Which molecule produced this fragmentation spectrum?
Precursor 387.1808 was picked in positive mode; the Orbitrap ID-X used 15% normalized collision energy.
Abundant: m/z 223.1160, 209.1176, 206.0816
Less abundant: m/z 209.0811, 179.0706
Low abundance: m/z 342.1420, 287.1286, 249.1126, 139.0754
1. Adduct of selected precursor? [M+H]+
2. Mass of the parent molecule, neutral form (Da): 386.1729
3. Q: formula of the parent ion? C22H27O6+
4. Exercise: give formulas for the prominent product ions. 287.1286 C17H19O4+, 209.1176 C12H17O3+, 209.0811 C11H13O4+, 179.0706 C10H11O3+, 139.0754 C8H11O2+
5. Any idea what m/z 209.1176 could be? C12H17O3+
6. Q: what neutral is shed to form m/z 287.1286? C5H8O2
7. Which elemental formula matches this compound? C22H26O6
8. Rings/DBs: 10
9. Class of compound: Phenylpropanoids and polyketides / Cinnamaldehydes
10. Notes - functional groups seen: aldehyde, methoxy, benzene ring
11. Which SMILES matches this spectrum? COc1cc(CC(C)Oc2ccc(C=CC=O)cc2OC)cc(OC)c1OC
